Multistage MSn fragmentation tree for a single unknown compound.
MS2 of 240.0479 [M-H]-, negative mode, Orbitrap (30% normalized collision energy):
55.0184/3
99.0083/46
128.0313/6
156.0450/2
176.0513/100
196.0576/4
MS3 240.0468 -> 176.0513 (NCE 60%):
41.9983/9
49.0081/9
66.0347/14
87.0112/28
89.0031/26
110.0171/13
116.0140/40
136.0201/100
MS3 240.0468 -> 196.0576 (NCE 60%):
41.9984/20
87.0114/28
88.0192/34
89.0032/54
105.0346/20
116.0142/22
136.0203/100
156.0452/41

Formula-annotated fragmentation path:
C11H8F2NO3- -(CHFO2)-> C10H7FNO-
C11H8F2NO3- -(CO2)-> C10H8F2NO-
1. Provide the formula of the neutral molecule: C11H9F2NO3
2. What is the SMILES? c1(N2CC(C(=O)O)CC2=O)ccc(F)cc1F
